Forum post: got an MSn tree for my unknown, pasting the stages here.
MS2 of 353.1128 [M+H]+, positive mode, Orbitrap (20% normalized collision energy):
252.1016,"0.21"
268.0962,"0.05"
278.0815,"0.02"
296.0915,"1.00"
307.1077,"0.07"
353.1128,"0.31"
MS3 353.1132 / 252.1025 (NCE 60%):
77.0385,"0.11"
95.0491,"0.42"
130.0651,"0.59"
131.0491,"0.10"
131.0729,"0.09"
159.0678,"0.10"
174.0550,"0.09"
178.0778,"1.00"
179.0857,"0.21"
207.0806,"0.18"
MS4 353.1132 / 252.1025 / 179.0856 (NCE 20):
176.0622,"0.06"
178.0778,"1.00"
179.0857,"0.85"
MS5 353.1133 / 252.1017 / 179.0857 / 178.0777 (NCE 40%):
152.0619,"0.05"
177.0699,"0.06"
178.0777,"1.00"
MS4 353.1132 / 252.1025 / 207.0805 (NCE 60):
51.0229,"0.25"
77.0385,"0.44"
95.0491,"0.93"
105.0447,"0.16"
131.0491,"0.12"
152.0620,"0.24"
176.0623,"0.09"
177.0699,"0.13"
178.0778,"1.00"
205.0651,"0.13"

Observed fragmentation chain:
C19H17N2O5+, minus C3H3NO3 gives C16H14NO2+, minus CH3NO gives C15H11O+
So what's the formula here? C19H16N2O5. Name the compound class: Carboxylic acids and derivatives / Amino acids, peptides, and analogues. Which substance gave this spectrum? Roxadustat. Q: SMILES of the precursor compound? Cc1nc(C(=O)NCC(=O)O)c(O)c2ccc(Oc3ccccc3)cc12.
